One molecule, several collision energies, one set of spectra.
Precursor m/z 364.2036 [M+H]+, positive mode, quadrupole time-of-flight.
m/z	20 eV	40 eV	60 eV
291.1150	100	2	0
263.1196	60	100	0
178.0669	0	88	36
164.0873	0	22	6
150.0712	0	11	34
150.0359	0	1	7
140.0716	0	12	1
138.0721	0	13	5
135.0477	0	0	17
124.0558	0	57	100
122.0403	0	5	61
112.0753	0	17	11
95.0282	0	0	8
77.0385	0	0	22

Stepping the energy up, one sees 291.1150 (C15H16FN2O3+) lose its lead to 124.0558 (C7H7FN+).
Write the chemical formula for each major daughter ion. 291.1150 C15H16FN2O3+, 263.1196 C14H16FN2O2+, 178.0669 C10H9FNO+, 164.0873 C10H11FN+, 150.0712 C9H9FN+, 138.0721 C8H9FN+, 135.0477 C8H6FN+, 124.0558 C7H7FN+
Q: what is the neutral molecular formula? C19H26FN3O3
Identify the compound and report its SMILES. CC(C)(C)NC(=O)CN(CC)C(=O)C1CC(=O)N(c2ccccc2F)C1
